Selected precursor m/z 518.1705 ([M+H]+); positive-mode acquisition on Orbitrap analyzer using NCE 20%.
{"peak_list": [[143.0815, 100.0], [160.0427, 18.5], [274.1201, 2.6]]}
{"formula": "C23H27N5O7S", "fragments": "160.0427 C6H10NO2S+, 143.0815 C6H11N2O2+", "class": "Amino acids, peptides, and analogues", "smiles": "CCN1CCN(C(=O)NC(C(=O)NC2C(=O)N3C2SC(C)(C)C3C(=O)O)c2ccccc2)C(=O)C1=O", "name": "piperacillin"}
